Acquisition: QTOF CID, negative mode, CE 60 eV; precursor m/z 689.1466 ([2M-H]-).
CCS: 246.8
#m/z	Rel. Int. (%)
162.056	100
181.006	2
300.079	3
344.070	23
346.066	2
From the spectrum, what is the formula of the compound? C18H16ClNO4
2D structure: O=C(O)CC(NC(=O)c1ccc2c(c1)CCO2)c1cccc(Cl)c1
